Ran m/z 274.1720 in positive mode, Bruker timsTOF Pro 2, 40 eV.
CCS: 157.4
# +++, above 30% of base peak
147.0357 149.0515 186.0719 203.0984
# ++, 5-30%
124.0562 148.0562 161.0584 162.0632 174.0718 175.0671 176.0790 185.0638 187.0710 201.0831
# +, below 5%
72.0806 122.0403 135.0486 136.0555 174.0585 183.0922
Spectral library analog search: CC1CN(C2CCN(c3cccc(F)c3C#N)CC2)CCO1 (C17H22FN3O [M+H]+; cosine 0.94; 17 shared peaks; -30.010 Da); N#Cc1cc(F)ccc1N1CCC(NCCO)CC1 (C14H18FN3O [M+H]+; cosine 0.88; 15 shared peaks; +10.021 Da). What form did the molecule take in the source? [M+H]+. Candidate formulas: C16H20FN3 (+2.2 ppm), C6H18F3N9 (+3.7 ppm), C15H25ClFN (-4.5 ppm), C10H22F3N3O2 (-6.2 ppm), C11H23N5OS (+8.8 ppm); 7 CHNOPSFCl formulas within 10 ppm. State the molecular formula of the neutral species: C16H20FN3. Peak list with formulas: 203.0984 C12H12FN2+, 186.0719 C12H9FN+, 185.0638 C12H8FN+, 175.0671 C10H8FN2+, 174.0718 C11H9FN+, 149.0515 C8H6FN2+, 148.0562 C9H7FN+, 147.0357 C8H4FN2+. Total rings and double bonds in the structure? 8. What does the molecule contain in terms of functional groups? tertiary amine; aniline nitrogen; nitrile; benzene ring; piperidine; pyrrolidine; aryl fluoride. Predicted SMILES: N#Cc1cc(F)ccc1N1CCC(N2CCCC2)CC1.
